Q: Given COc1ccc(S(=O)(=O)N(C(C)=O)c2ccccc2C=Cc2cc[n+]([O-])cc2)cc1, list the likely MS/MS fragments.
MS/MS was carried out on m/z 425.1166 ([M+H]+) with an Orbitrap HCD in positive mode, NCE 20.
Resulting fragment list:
(237.1027,100%) C15H13N2O+ / (425.1170,20%) C22H21N2O5S+ / (195.0919,17%) C13H11N2+ / (220.0999,11%) / (383.1068,5%) C20H19N2O4S+ /
(171.0113,3%) C7H7O3S+
